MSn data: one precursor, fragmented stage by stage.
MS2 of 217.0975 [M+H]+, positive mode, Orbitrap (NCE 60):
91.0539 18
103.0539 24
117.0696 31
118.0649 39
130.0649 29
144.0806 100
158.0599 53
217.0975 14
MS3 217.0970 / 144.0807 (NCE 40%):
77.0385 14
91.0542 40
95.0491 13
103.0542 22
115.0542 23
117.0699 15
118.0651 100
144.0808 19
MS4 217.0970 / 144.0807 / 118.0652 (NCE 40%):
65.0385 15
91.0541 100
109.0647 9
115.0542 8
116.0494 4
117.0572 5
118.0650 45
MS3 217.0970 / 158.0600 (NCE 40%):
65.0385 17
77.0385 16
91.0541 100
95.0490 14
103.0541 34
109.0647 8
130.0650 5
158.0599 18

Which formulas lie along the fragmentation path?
C12H13N2O2+, minus C2H5NO gives C10H8NO+
{"formula": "C12H12N2O2", "smiles": "Cc1cccc(-c2nc(C(=O)O)c(C)[nH]2)c1"}
